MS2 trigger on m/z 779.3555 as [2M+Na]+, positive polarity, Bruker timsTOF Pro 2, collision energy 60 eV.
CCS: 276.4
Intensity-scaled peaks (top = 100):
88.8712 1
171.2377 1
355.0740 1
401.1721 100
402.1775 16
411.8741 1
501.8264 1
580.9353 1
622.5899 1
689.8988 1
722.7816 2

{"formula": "C17H26N6O2S", "rdbe": "8", "smiles": "n1(C)cc(C2C(CNc3nc(C(C)C)ns3)CC(=O)N2CCOC)cn1"}
